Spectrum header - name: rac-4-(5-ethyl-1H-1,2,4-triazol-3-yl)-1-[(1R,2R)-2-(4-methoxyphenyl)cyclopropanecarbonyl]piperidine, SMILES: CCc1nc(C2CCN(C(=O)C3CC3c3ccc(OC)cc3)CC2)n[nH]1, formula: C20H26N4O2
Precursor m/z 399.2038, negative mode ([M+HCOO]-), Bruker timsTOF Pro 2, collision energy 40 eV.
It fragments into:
m/z 150.100 I 0.06; m/z 150.103 I 0.12 (C8H12N3-); m/z 159.048 I 0.06 (C10H7O2-); m/z 162.101 I 0.06; m/z 162.105 I 0.11 (C9H12N3-); m/z 179.130 I 0.60; m/z 190.085 I 0.07; m/z 353.200 I 1.00 (C20H25N4O2-)
Ion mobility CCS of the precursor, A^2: 205.6
